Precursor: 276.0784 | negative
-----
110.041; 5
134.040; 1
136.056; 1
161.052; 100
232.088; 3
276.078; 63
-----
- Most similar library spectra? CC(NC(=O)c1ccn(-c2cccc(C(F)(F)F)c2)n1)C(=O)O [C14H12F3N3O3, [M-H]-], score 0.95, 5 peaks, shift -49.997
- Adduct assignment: [M-H]-
- Candidate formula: C13H12FN3O3
- How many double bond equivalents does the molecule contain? 9
- Compound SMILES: CC(NC(=O)c1ccn(-c2cccc(F)c2)n1)C(=O)O
- Instrument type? Bruker timsTOF Pro 2
- Which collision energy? 20 eV
- CCS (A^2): 226.9
